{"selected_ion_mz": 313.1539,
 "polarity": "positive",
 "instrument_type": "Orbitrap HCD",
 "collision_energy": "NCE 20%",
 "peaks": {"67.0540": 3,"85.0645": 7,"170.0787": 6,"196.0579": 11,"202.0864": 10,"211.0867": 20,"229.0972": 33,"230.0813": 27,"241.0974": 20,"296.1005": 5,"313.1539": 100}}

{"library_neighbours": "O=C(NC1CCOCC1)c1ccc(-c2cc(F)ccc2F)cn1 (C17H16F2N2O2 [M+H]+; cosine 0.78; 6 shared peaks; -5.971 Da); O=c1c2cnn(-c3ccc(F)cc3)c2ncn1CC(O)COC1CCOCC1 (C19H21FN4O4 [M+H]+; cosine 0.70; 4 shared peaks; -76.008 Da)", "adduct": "[M+H]+", "formula": "C18H20N2O3", "fragments": "241.0974 C14H13N2O2+; 229.0972 C13H13N2O2+; 211.0867 C13H11N2O+; 85.0645 C5H9O+", "smiles": "COc1ccccc1-c1ccc(C(=O)NC2CCOCC2)nc1"}
